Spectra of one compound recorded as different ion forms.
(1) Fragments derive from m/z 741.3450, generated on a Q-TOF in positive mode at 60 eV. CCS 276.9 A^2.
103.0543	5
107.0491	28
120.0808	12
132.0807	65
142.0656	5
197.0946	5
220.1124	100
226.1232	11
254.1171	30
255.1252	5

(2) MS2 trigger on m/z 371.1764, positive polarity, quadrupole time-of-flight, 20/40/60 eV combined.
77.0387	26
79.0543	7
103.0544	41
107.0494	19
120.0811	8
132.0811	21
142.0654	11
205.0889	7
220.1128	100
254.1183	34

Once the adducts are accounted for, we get 370.1689 from 741.3450 as [2M+H]+; 370.1691 from 371.1764 as [M+H]+.
Elemental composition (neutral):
C24H22N2O2
Determine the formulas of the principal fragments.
from the [M+H]+ precursor, 254.1183 C16H16NO2+; 220.1128 C16H14N+; 132.0811 C9H10N+; 103.0544 C8H7+; 77.0387 C6H5+
Please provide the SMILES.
O=C(COc1ccccc1)NCC(c1ccccc1)c1c[nH]c2ccccc12
